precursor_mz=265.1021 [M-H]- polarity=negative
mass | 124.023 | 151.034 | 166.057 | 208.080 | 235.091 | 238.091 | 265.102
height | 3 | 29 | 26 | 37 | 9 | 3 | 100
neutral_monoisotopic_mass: 266.1089. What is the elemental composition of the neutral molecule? C13H18N2O2S. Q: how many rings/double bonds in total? 6. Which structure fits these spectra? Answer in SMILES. CC1(C(=O)Nc2nc3c(s2)CCC3(C)C)COC1. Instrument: Bruker timsTOF Pro 2. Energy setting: 20/40/60 eV combined. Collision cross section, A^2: 170.0.
